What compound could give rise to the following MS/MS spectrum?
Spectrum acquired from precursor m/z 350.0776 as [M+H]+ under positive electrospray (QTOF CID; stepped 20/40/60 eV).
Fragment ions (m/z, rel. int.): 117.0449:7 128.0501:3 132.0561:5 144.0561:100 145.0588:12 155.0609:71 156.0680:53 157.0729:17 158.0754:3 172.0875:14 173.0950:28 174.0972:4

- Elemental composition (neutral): C16H13F2N3O2S
- Identity: N-[5-cyano-2-(cyclopropylamino)phenyl]-2,6-difluorobenzene-1-sulfonamide
- SMILES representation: N#Cc1ccc(NC2CC2)c(NS(=O)(=O)c2c(F)cccc2F)c1
